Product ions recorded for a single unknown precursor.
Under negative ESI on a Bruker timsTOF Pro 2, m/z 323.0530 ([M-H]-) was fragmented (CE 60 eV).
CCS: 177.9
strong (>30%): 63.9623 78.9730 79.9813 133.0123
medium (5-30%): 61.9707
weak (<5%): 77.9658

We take [M-H]-, so the intact neutral weighs 323.0530 + 1.0073 = 324.0603 Da.
Within 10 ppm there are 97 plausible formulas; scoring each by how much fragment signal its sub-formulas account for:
C8H15F3N2O6S 0.0 ppm, 100%
C14H16N2O3S2 +0.1 ppm, 100%
C12H18FO5PS +1.9 ppm, 100%
C8H17N6O2PS2 +3.3 ppm, 100%
C11H17FN2O4S2 -3.4 ppm, 100%
Coverage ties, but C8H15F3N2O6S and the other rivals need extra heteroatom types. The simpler C14H16N2O3S2 is right (+0.1 ppm; RDBE 8).
Assign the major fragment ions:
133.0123 C8H5S-, loss of C6H10N2O3S
79.9813 H2NO2S-, loss of C14H13NOS
78.9730 HNO2S-, loss of C14H14NOS
77.9658 NO2S-, loss of C14H15NOS
63.9623 O2S-, loss of C14H15N2OS
61.9707 NOS-, loss of C14H15NO2S
Cleavage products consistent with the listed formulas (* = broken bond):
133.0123 *c1cc2ccccc2s1
79.9813 *S(N)(=O)=O
78.9730 *S(N)(=O)=O
77.9658 *S(N)(=O)=O
Best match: NS(=O)(=O)CC1CCN(C(=O)c2cc3ccccc3s2)C1 [C14H16N2O3S2]
